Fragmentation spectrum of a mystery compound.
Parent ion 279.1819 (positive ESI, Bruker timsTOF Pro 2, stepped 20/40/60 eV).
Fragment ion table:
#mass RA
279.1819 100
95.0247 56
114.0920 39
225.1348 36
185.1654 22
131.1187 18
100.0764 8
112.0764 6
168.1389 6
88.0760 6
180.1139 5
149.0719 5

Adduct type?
[M+H]+
Which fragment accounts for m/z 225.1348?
C10H17N4O2+
Marker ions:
100.0764 = methylene-morpholinium
So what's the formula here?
C14H22N4O2
Total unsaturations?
6
Tentative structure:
CN1CCOC(CN(CC2CC2)C(=O)c2cn[nH]c2)C1
